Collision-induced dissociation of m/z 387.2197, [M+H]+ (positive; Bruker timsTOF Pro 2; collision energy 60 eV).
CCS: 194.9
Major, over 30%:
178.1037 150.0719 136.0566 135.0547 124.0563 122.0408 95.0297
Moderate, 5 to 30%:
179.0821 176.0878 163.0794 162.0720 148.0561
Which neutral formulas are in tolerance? C20H34O5S (-0.7 ppm), C21H27FN4O2 (+1.6 ppm), C15H29F3N4O4 (-4.3 ppm), C16H33F2N2O4P (-5.6 ppm), C15H34N2O7S (+9.7 ppm); 66 CHNOPSFCl formulas within 10 ppm. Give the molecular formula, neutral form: C21H27FN4O2. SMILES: CC1Cc2c(C(=O)N(C)C3CCN(c4cccc(F)c4)CC3)n[nH]c2C(C)O1.
